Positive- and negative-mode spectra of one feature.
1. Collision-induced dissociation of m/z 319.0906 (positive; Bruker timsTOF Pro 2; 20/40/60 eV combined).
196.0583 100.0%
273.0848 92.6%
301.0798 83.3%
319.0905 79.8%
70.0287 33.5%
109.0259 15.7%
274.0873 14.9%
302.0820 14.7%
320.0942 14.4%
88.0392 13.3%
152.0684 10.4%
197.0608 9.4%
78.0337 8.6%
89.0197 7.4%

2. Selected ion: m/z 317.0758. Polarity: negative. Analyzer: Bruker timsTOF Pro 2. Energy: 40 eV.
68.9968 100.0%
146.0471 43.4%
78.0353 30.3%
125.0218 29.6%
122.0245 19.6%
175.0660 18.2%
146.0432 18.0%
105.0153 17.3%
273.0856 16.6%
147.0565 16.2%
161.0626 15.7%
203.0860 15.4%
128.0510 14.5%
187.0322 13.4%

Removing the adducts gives 318.0833 from 319.0906 as [M+H]+; 318.0831 from 317.0758 as [M-H]-.
{"formula": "C13H13F3N2O4", "fragments": "from the [M-H]- precursor, 125.0218 C4H4F3O-; 122.0245 C6H4NO2-; 105.0153 C4H3F2O-; 78.0353 C5H4N-; 68.9968 CF3-", "smiles": "CC1C(C(F)(F)F)OCCN1C(=O)c1ccc(C(=O)O)nc1"}
